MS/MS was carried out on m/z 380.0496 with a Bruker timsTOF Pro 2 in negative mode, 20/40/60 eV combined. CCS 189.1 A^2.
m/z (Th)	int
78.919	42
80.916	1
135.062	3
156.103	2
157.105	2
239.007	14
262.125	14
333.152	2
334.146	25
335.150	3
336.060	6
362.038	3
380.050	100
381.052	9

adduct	[M-H]-
formula	C17H20BrNO4
precursor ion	C17H19BrNO4-
diagnostic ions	78.919 = bromide
smiles	c1(Br)ccc(C2(CNC(=O)C3CC3C(=O)O)CCOCC2)cc1
name	2-({[4-(4-bromophenyl)oxan-4-yl]methyl}carbamoyl)cyclopropane-1-carboxylic acid
